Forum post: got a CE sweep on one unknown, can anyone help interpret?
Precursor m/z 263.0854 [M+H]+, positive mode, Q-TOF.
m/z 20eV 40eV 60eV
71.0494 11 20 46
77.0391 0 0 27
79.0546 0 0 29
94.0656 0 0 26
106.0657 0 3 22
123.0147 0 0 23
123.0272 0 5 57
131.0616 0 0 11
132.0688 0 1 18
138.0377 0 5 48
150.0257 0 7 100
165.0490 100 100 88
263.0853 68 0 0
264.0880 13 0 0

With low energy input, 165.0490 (C8H9N2S+) is the prominent product ion; with high energy input, 150.0257 (C7H6N2S+) is.
1. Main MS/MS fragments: 165.0490 C8H9N2S+, 150.0257 C7H6N2S+, 77.0391 C6H5+, 71.0494 C4H7O+
2. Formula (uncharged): C13H14N2O2S
3. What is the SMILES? Cc1ccc2nc(NC(=O)C3CCCO3)sc2c1
